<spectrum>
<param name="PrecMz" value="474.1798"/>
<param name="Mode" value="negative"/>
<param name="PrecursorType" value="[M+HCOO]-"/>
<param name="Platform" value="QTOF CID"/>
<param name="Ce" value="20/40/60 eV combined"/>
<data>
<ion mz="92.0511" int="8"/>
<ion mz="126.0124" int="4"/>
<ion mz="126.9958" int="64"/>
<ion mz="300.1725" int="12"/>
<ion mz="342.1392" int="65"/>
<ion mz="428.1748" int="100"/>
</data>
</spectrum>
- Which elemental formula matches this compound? C23H28ClN3O3
- Major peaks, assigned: 428.1748 C23H27ClN3O3-; 342.1392 C19H21ClN3O-; 300.1725 C17H22N3O2-; 126.9958 C6H4ClO-; 92.0511 C6H6N-
- Please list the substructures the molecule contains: amide, tertiary amine, benzene ring, piperidine, aryl chloride
- SMILES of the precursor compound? CC(C)(Oc1ccc(Cl)cc1)C(=O)NC1CCN(CC(=O)Nc2ccccc2)CC1
